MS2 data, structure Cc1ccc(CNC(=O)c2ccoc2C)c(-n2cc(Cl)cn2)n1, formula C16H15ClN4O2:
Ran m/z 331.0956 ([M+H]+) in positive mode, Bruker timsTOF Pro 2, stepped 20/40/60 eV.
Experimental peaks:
109.029 837
116.050 88
132.069 59
143.061 120
145.076 46
170.072 275
171.079 152
179.038 130
206.049 999
331.096 101
